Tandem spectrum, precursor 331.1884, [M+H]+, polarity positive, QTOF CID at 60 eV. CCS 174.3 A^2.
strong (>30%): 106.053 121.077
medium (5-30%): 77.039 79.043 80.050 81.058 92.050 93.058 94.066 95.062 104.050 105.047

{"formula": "C16H22N6O2", "name": "1-[4-(dimethylamino)pyridine-2-carbonyl]-3-[(1H-1,2,3-triazol-1-yl)methyl]piperidin-3-ol", "smiles": "CN(C)c1ccnc(C(=O)N2CCCC(O)(Cn3ccnn3)C2)c1"}
